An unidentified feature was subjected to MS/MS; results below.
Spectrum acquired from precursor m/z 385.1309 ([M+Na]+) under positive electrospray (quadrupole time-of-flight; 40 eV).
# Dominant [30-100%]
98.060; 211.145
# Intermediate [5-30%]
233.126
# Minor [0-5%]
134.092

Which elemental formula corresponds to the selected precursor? C17H22N4NaO3S+
How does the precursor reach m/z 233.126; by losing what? C6H4N2OS
Formula: C17H22N4O3S
In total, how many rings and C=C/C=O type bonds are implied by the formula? 9
Give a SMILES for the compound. O=C(CN1CCOCC1c1nc(-c2cccs2)no1)NCC1CCC1
